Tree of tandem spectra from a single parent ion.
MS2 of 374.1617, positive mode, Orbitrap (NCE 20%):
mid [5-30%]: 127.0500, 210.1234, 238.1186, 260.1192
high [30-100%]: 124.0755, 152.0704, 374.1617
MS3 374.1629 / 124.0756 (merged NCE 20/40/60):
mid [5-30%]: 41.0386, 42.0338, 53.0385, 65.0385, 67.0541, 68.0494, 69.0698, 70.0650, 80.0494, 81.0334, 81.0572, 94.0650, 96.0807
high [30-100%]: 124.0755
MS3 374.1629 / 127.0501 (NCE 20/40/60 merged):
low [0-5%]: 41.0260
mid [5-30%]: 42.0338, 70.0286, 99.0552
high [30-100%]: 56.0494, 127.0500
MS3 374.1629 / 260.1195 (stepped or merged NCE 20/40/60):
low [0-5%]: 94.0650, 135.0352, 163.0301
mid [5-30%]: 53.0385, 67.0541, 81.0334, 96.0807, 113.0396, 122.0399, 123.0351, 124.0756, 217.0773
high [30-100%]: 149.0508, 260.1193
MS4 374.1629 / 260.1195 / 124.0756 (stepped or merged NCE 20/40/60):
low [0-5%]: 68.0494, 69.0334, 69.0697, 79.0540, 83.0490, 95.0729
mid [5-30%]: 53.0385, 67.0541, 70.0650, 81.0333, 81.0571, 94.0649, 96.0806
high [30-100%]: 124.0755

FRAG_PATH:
C18H21FN5O3+, minus C11H11FN4O2 gives C7H10NO+
C18H21FN5O3+, minus C13H14FN3O gives C5H7N2O2+
C18H21FN5O3+, minus C4H6N2O2 gives C14H15FN3O+, minus C7H5FN2 gives C7H10NO+
Which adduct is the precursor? [M+H]+. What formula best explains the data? C18H20FN5O3. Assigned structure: O=C1NCCN1C(=O)CN1CCCC(c2nc(-c3ccc(F)cc3)no2)C1.
